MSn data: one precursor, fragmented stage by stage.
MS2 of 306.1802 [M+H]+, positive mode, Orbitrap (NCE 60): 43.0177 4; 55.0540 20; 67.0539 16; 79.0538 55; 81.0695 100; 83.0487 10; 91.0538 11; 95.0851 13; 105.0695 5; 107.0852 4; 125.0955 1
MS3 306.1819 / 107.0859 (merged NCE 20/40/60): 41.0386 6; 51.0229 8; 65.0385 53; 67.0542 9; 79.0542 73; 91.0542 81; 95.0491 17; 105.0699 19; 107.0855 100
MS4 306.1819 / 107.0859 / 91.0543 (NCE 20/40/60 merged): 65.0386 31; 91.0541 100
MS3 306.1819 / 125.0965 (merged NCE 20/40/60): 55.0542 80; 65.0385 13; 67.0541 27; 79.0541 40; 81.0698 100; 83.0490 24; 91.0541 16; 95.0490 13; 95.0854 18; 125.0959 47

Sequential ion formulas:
C16H24N3O3+, minus C8H13N3O3 gives C8H11+, minus CH4 gives C7H7+
C16H24N3O3+, minus C8H11N3O2 gives C8H13O+
formula: C16H23N3O3
smiles: C=CCC1(C(=O)N2CCC(c3nc(C)no3)C2)CCOCC1
